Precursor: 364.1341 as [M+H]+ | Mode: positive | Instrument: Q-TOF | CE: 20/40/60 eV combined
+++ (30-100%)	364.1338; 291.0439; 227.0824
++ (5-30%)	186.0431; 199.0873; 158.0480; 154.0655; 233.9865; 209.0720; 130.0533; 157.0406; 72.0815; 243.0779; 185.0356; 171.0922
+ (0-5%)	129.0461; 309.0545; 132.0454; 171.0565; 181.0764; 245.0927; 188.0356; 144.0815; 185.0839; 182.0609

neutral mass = 363.1253
fragments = 291.0439 C13H11N2O4S+, 227.0824 C13H11N2O2+, 186.0431 C10H6N2O2+
neutral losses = C4H11N (diethylamine) to 291.0439
formula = C17H21N3O4S
rdbe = 9
groups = amide, phenol, sulfonamide, benzene ring, pyridine
smiles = C=CCNC(=O)c1cc(O)nc2ccc(S(=O)(=O)N(CC)CC)cc12
